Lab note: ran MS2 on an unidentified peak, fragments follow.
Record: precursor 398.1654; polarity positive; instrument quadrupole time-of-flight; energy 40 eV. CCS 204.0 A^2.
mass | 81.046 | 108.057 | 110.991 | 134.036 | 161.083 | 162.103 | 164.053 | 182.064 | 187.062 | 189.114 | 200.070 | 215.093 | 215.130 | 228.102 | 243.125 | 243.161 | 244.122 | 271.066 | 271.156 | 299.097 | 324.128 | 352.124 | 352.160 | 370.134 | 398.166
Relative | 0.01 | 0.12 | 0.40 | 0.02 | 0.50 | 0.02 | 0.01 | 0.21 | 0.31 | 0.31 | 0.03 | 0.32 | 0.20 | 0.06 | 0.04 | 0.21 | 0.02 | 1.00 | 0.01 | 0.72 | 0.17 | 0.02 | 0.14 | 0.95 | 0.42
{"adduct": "[M+H]+", "neutral_mass": "397.1572", "fragments": "370.134 C18H20N5O2S+; 243.161 C14H19N4+; 215.093 C11H11N4O+; 189.114 C10H13N4+; 187.062 C9H7N4O+; 182.064 C9H12NOS+; 161.083 C8H9N4+; 110.991 C5H3OS+", "neutral_losses": "C2H4 (ethylene) to 370.134", "formula": "C20H23N5O2S", "smiles": "CC(C)C(NC(=O)c1cccs1)C(=O)Nc1ccc2nnc(C3CCC3)n2c1", "name": "N-{3-cyclobutyl-[1,2,4]triazolo[4,3-a]pyridin-6-yl}-3-methyl-2-[(thiophen-2-yl)formamido]butanamide"}
